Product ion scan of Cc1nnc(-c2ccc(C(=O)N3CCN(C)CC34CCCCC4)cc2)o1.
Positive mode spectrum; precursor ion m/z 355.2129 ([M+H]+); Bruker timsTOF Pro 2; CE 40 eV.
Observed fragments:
# strong [30-100%]
230.0931 [C12H12N3O2+], 187.0510 [C10H7N2O2+], 146.0242
# medium [5-30%]
95.0859 [C7H11+], 126.1281 [C8H16N+], 244.1083 [C13H14N3O2+], 189.0647 [C10H9N2O2+]
# weak [0-5%]
118.0291 [C7H4NO+], 90.0344 [C6H4N+], 159.0559 [C9H7N2O+], 261.1347 [C13H17N4O2+]
CCS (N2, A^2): 194.0
